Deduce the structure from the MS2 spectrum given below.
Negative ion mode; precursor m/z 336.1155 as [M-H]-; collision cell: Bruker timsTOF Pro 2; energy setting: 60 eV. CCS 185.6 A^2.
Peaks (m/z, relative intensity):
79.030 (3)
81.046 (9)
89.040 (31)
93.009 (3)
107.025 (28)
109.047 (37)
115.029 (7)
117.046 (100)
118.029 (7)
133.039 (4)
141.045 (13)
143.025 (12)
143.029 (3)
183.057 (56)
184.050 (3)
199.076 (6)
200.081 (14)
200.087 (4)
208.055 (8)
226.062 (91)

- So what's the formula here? C19H16FN3O2
- Structure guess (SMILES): Cc1cc(=O)[nH]c(-c2ccc(NC(=O)c3cc(F)ccc3C)cc2)n1
- Substance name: 5-fluoro-2-methyl-N-[4-(4-methyl-6-oxo-1,6-dihydropyrimidin-2-yl)phenyl]benzamide
